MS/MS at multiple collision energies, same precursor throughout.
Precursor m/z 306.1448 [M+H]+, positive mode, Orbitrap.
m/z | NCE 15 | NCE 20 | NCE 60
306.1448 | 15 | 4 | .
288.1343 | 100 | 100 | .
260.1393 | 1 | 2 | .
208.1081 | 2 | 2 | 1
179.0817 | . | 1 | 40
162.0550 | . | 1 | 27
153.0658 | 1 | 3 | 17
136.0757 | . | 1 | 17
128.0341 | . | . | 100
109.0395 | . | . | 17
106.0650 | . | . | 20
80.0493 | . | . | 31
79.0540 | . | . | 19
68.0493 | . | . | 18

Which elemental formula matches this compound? C15H19N3O4
Assigned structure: OC(CN1CCN(C(=O)c2cc(C)on2)CC1)c1ccco1
